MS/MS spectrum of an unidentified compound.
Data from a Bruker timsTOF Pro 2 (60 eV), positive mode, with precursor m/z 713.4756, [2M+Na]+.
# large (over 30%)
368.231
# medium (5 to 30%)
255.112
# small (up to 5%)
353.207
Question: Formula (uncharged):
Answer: C20H31N3O2
Question: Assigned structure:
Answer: CCC1CC(C)CN1C(=O)NCC1CCN(c2ccccc2OC)C1
